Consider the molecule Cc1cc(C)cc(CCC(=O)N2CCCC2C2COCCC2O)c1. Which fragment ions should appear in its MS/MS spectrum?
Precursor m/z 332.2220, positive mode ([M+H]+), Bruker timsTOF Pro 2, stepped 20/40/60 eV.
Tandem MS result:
70.066 (0.36) [C4H8N+], 79.055 (0.04) [C6H7+], 91.055 (0.11) [C7H7+], 105.070 (0.07) [C8H9+], 108.081 (0.04) [C7H10N+], 110.097 (0.03) [C7H12N+], 117.070 (0.04) [C9H9+], 119.086 (0.59) [C9H11+], 124.112 (0.17) [C8H14N+], 131.086 (0.04) [C10H11+], 133.102 (0.33) [C10H13+], 136.112 (0.10) [C9H14N+], 154.123 (0.42) [C9H16NO+], 161.097 (0.03) [C11H13O+], 172.134 (0.20) [C9H18NO2+], 230.154 (0.03) [C15H20NO+], 284.201 (0.04) [C19H26NO+], 314.212 (1.00) [C20H28NO2+], 332.222 (0.93) [C20H30NO3+]
Ion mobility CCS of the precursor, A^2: 175.0
